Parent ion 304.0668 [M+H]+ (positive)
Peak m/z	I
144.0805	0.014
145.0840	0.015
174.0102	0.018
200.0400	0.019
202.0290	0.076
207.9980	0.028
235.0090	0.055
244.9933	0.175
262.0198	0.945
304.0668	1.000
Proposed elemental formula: C15H14ClN3S. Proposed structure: CC(C)Nc1ncnc2cc(-c3ccc(Cl)cc3)sc12. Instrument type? Orbitrap ID-X. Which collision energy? merged NCE 20/45/60.
